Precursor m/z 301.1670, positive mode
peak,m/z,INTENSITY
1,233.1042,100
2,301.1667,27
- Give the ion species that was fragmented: [M+H]+
- Predicted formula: C16H20N4O2
- How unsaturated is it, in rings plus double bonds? 9
- Compound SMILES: Cc1cc(C)nc(-n2cc(C(=O)OC3CCCC3)c(C)n2)n1
- Instrument: Bruker timsTOF Pro 2
- CE: 20 eV
- CCS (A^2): 176.1
